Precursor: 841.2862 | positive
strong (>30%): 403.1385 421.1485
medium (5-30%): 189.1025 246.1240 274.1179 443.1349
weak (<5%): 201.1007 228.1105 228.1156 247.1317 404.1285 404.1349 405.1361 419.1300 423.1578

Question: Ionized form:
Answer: [2M+H]+
Question: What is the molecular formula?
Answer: C20H19F3N4O3
Question: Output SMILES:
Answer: O=C(CNc1ccccc1N1CCCC1=O)NCC(=O)Nc1ccc(F)c(F)c1F
Question: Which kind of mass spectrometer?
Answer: Bruker timsTOF Pro 2
Question: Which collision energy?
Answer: 20/40/60 eV combined
Question: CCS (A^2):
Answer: 268.5
